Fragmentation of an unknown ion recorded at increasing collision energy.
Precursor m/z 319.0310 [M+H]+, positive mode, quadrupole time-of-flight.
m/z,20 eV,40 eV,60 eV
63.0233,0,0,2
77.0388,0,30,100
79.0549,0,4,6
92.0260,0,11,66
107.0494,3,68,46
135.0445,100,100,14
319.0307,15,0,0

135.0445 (C8H7O2+) rules the low-energy spectrum, and 77.0388 (C6H5+) rules the high-energy one.
fragments	135.0445 C8H7O2+, 107.0494 C7H7O+, 77.0388 C6H5+
formula	C15H11ClN2O2S
smiles	c1(OC)cccc(C(=O)Nc2nc3ccc(Cl)cc3s2)c1
